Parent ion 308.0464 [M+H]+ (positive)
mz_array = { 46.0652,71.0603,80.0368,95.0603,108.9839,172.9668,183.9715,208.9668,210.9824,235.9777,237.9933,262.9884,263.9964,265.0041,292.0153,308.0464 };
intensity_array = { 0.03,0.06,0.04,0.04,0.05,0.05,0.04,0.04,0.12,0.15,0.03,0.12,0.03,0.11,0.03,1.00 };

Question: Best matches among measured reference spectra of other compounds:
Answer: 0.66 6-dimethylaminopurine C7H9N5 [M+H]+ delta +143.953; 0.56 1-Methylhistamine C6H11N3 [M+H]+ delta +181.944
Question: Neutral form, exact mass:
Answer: 307.0392
Question: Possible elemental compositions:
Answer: C13H11Cl2N5 (-0.1 ppm), C10H7FN7O2P (+2.7 ppm), C13H7F2N3O4 (-4.4 ppm); 35 CHNOPSFCl formulas within 5 ppm
Question: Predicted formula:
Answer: C13H11Cl2N5
Question: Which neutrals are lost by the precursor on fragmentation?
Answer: C2H7N (dimethylamine or ethylamine) to 262.9884
Question: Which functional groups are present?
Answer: benzene ring, pyrazole, pyrimidine, aryl chloride
Question: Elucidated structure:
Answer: CN(C)c1ncnc2c1cnn2-c1ccc(Cl)c(Cl)c1
Question: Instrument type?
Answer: Orbitrap ID-X, MSn scans merged into one pseudo-MS2
Question: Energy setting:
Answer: NCE 20/40/60 merged
